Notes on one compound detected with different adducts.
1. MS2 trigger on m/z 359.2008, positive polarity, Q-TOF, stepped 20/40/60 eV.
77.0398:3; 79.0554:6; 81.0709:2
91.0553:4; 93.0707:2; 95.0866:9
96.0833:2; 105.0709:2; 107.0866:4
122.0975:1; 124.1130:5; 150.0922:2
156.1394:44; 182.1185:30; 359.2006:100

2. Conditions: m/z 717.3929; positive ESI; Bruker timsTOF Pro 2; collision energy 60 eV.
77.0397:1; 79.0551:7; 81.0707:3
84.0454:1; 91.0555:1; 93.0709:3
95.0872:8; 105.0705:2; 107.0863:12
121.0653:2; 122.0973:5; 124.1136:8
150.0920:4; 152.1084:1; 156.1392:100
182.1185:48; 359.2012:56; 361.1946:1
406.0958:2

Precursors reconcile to 358.1935 from 359.2008 as [M+H]+; 358.1928 from 717.3929 as [2M+H]+.
- Give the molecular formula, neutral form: C17H30N2O4S
- Fragmentation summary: from the [2M+H]+ precursor, 182.1185 C10H16NO2+, 156.1392 C9H18NO+, 124.1136 C8H14N+, 107.0863 C8H11+, 95.0872 C7H11+
- SMILES: COCC1(C2CCC2)CN(C(=O)NCCC2CCS(=O)(=O)CC2)C1
